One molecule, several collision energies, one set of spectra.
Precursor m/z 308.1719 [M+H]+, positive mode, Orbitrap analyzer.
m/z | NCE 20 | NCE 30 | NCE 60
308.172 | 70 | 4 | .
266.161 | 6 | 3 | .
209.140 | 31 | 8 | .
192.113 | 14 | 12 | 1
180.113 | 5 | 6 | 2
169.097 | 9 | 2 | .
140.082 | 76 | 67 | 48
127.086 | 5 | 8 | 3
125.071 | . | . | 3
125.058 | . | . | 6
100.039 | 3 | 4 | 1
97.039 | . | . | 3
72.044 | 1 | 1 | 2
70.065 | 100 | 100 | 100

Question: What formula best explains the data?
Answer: C14H21N5O3
Question: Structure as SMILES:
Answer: CC(=O)NCC(=O)N1CCC(Oc2ccc(N(C)C)nn2)C1
